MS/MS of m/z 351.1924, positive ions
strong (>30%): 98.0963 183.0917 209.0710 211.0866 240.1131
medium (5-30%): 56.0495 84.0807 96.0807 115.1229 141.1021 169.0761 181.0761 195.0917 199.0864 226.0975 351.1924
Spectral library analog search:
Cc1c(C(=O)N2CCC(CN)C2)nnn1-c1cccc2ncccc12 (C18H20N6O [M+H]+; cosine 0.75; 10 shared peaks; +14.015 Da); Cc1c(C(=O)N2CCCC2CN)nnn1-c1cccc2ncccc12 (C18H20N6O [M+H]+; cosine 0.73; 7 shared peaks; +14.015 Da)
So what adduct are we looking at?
[M+H]+
Possible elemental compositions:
C15H27FN2O6 (-0.5 ppm), C19H22N6O (-1.1 ppm), C14H22F4N6 (+2.6 ppm), C21H31ClS (+4.6 ppm); 20 CHNOPSFCl formulas within 5 ppm
Which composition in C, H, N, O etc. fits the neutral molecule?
C19H22N6O
What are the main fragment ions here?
141.1021 C7H13N2O+; 115.1229 C6H15N2+; 98.0963 C6H12N+; 96.0807 C6H10N+; 56.0495 C3H6N+
Calc. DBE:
12
Connectivity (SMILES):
Cc1c(C(=O)N2CCC(C)(CN)C2)nnn1-c1ccc2ncccc2c1
Instrument:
Orbitrap ID-X
CE:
NCE 30%
